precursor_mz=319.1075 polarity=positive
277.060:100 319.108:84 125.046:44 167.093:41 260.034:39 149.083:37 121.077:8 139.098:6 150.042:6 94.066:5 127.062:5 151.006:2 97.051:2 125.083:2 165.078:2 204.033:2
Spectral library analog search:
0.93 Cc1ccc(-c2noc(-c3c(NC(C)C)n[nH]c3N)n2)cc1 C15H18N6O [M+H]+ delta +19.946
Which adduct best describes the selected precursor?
[M+H]+
Exact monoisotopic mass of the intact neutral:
318.0996
Possible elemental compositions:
C10H16FN6O3P (-1.0 ppm), C14H15ClN6O (+2.0 ppm), C10H19N6O2PS (-8.0 ppm); 71 CHNOPSFCl formulas within 10 ppm
What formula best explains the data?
C14H15ClN6O
Rings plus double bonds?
10
Write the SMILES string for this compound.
CC(C)Nc1n[nH]c(N)c1-c1nc(-c2ccc(Cl)cc2)no1
Instrument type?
Bruker timsTOF Pro 2
Collision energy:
stepped 20/40/60 eV
CCS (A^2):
180.3
